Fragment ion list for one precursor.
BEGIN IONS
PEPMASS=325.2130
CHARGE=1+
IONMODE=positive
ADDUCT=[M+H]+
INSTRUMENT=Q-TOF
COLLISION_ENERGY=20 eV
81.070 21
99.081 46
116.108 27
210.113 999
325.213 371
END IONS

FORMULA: C17H28N2O4
GROUPS: amide
SMILES: O=C(NC1CCCOCC1)C1CC1C(=O)NC1CCCOCC1
